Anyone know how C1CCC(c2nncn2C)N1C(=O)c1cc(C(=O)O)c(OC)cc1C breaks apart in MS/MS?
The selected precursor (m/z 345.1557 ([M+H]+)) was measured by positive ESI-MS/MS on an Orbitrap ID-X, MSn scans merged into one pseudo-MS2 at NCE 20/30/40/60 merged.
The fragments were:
strong (>30%): 95.0491 105.0335 [C7H5O+] 193.0495 [C10H9O4+]
medium (5-30%): 51.0229 [C4H3+] 77.0385 [C6H5+] 91.0542 [C7H7+] 105.0446 [C6H5N2+] 133.0284 [C8H5O2+] 165.0547 [C9H9O3+] 179.0340 [C9H7O4+] 345.1553 [C17H21N4O4+]
weak (<5%): 53.0386 [C4H5+] 65.0385 93.0335 94.0413 109.0648 [C7H9O+] 137.0597 [C8H9O2+] 150.0312 [C8H6O3+] 151.0390 [C8H7O3+] 175.0391 [C10H7O3+]
